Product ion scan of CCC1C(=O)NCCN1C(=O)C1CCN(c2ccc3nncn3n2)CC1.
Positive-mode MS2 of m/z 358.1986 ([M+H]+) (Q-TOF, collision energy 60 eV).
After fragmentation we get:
<pre>
(80.0507,4.6) C5H6N+
(82.0659,29.2) C5H8N+
(93.0454,4.6) C5H5N2+
(94.0411,6.8)
(121.0517,35.7) C5H5N4+
(146.0466,8.7) C6H4N5+
(146.0727,4.7)
(148.0623,100.0) C6H6N5+
(174.0776,27.8) C8H8N5+
(176.1064,7.2) C11H14NO+
(200.0931,5.3) C10H10N5+
(202.1095,57.1) C10H12N5+
</pre>
